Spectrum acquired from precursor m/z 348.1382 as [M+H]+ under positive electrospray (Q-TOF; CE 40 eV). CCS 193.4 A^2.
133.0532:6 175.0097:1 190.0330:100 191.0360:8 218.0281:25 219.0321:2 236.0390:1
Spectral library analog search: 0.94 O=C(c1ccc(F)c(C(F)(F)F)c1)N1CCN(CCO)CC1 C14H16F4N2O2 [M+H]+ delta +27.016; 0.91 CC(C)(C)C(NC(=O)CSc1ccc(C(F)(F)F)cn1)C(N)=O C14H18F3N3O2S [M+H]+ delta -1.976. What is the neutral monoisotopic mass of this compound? 347.1304. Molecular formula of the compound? C17H21N3O3S. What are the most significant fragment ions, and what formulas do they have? 218.0281 C11H8NO2S+, 190.0330 C10H8NOS+. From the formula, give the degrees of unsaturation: 9. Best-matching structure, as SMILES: COc1ccc(-c2ncc(C(=O)N3CCNC(CCO)C3)s2)cc1.
